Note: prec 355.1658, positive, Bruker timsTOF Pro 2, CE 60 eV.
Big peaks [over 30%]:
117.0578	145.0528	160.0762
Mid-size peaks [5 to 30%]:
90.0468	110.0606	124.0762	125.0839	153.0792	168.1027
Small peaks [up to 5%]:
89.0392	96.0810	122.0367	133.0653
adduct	[M+H]+
neutral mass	354.1580
precursor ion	C20H23N2O4+
formula	C20H22N2O4
groups	amide; methoxy; benzene ring; indole
name	N-(3,5-dimethoxyphenyl)-2-(5-methoxy-1H-indol-3-yl)-N-methylacetamide
smiles	COc1cc(OC)cc(N(C)C(=O)Cc2c[nH]c3ccc(OC)cc23)c1
